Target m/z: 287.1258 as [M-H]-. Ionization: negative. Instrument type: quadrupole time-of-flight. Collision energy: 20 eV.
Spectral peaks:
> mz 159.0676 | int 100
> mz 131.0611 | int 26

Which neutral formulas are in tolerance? C13H16N6O2 (-1.4 ppm), C8H16F4N6O (+3.1 ppm), C10H22F2N2O3S (+4.0 ppm), C12H20F4O3 (-6.2 ppm), C12H21ClN4O2 (-7.7 ppm); 28 CHNOPSFCl formulas within 10 ppm. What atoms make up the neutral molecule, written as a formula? C13H16N6O2. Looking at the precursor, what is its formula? C13H15N6O2-. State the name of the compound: 3-methyl-1-{3-[5-(2-methylphenyl)-2H-1,2,3,4-tetrazol-2-yl]propanoyl}urea. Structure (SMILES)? CNC(=O)NC(=O)CCn1nnc(-c2ccccc2C)n1.
